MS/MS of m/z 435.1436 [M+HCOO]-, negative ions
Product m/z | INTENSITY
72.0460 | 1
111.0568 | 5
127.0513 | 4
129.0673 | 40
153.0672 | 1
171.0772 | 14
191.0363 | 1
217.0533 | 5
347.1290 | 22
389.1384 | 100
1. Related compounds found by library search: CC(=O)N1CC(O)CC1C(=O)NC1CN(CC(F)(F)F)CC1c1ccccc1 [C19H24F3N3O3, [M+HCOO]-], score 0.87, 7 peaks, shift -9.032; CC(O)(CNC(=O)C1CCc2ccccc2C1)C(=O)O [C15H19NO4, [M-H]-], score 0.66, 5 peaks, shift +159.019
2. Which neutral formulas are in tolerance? C15H28ClFO8 (-0.7 ppm), C19H23ClN4O3 (-1.2 ppm), C14H32Cl2N4S2 (+2.2 ppm), C19H23ClF4N2 (-8.2 ppm); 134 CHNOPSFCl formulas within 10 ppm
3. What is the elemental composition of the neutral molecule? C19H23ClN4O3
4. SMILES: CC(=O)N1CC(O)CC1C(=O)NC(C)c1cnn(-c2ccc(Cl)cc2)c1C
5. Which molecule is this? (2S,4R)-1-acetyl-N-{1-[1-(4-chlorophenyl)-5-methyl-1H-pyrazol-4-yl]ethyl}-4-hydroxypyrrolidine-2-carboxamide
6. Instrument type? Bruker timsTOF Pro 2
7. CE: 20/40/60 eV combined
8. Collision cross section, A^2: 205.6
